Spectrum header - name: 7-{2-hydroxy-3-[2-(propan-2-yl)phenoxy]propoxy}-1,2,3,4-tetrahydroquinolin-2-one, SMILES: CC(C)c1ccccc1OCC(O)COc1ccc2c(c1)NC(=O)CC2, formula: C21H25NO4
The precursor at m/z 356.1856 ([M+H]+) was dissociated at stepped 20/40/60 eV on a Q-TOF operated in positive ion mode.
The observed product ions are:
mz,intensity,formula
356.186,78,C21H26NO4+
314.139,38,C18H20NO4+
220.098,11,C12H14NO3+
204.103,8,C12H14NO2+
202.087,100,C12H12NO2+
176.072,24,C10H10NO2+
175.111,28,C12H15O+
174.092,30,C11H12NO+
164.071,29,C9H10NO2+
163.064,13,C9H9NO2+
146.061,19,C9H8NO+
133.066,32,C9H9O+
122.061,11,C7H8NO+
118.066,8,C8H8N+
105.071,19,C8H9+
